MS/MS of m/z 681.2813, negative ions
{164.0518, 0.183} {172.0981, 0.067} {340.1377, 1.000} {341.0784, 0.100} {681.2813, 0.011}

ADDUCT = [2M-H]-
NEUTRAL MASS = 341.1439
FORMULA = C17H21F2NO4
FRAGMENTS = 172.0981 C8H14NO3-; 164.0518 C9H7FNO-
GROUPS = carboxylic acid; amide; benzene ring; aryl fluoride
SMILES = O=C(CCc1ccc(F)cc1F)NCC(C(=O)O)C1CCOCC1
INSTRUMENT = Bruker timsTOF Pro 2
COLLISION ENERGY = 20/40/60 eV combined
CCS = 251.7
